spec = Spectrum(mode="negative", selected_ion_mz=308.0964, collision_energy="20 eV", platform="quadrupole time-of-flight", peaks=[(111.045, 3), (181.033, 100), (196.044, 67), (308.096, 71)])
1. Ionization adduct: [M-H]-
2. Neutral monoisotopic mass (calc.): 309.1035
3. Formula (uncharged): C15H19NO4S
4. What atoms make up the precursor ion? C15H18NO4S-
5. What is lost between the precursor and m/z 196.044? C6H8O2
6. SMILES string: CC(NS(=O)(=O)c1ccc2c(c1)CCC2)(C(=O)O)C1CC1
7. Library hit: 2-cyclopropyl-2-(2,3-dihydro-1H-indene-5-sulfonamido)propanoic acid
